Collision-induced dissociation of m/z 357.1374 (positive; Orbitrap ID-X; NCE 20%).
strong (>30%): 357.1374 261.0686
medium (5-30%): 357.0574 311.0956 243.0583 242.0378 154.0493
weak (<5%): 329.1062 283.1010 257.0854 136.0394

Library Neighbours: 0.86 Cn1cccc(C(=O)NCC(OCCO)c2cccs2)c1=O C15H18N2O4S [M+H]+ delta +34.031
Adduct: [M+H]+
Candidate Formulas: C10H24N6O4S2 (+0.2 ppm), C18H20N4O2S (-1.6 ppm), C12H22ClF5N2O2 (+3.2 ppm); 40 CHNOPSFCl formulas within 5 ppm
Formula: C18H20N4O2S
